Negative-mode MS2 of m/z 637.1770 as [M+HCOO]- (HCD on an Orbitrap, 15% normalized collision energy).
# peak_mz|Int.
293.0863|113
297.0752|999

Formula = C28H32O14
Class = Phenylpropanoids and polyketides > Isoflavonoids > Isoflavonoid O-glycosides
Np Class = Shikimates and Phenylpropanoids > Isoflavonoids > Isoflavones
Groups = alcohol, methoxy, glycoside, benzene ring
Smiles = COc1ccc(-c2coc3cc(OC4OC(COC5OCC(O)(CO)C5O)C(O)C(O)C4O)c(OC)cc3c2=O)cc1
